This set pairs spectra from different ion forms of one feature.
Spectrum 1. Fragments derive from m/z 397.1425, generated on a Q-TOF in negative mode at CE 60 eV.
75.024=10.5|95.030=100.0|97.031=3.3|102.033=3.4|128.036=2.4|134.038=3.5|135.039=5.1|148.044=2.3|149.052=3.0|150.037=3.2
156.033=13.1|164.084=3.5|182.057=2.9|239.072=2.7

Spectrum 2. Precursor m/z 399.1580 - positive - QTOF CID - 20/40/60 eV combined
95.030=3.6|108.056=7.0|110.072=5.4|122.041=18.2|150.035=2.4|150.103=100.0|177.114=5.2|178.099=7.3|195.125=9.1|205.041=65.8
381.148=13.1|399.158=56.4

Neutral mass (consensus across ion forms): 398.1498 from 397.1425 as [M-H]-; 398.1507 from 399.1580 as [M+H]+
Which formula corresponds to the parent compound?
C19H19FN6O3
Base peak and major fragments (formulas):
from the [M-H]- precursor, 149.052 C8H6FN2-; 95.030 C6H4F-; 75.024 C6H3-
Name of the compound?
1-(2-fluorophenyl)-4-hydroxy-N-[1-(1-methyl-1H-pyrazol-4-yl)-2-oxopiperidin-3-yl]-1H-pyrazole-3-carboxamide
Tentative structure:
Fc1ccccc1-n1cc(O)c(C(=O)NC2CCCN(c3cnn(C)c3)C2=O)n1
